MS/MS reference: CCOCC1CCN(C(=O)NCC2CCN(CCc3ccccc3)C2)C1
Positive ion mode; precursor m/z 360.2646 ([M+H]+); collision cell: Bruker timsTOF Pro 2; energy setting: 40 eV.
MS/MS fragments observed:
# m/z (Th)	I [%]	ion
84.082	3	C5H10N+
105.070	52	C8H9+
127.087	2	C6H11N2O+
130.123	7	C7H16NO+
139.087	12	C7H11N2O+
186.128	3	C13H16N+
231.150	100	C14H19N2O+
